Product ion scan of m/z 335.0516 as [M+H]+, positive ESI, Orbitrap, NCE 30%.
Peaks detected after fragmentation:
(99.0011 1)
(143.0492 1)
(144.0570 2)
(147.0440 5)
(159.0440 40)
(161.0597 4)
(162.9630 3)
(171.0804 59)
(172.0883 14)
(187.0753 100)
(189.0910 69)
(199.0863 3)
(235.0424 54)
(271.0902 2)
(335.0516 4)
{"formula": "C15H14N2O3S2", "groups": "aniline nitrogen; sulfonamide; benzene ring; thiazole", "smiles": "c1(NS(=O)(=O)c2ccc(OCC)c3ccccc23)nccs1", "name": "4-ethoxy-N-(1,3-thiazol-2-yl)-1-naphthalenesulfonamide"}
